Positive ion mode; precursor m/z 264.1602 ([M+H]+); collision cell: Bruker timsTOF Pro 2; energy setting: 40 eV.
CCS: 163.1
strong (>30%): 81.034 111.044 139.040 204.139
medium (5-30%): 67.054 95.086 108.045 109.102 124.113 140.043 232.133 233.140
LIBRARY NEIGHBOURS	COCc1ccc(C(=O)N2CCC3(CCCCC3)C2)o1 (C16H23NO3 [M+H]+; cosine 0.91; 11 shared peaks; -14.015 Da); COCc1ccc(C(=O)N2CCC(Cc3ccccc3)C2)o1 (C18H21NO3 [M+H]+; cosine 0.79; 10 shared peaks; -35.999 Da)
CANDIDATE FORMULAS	C8H21N7OS (+0.4 ppm), C15H21NO3 (+3.0 ppm), C13H23F2NS (+3.8 ppm), C13H18FN5 (-6.5 ppm); 9 CHNOPSFCl formulas within 10 ppm
FORMULA	C15H21NO3
SMILES	COCc1ccc(C(=O)N2CC3CCCCC3C2)o1
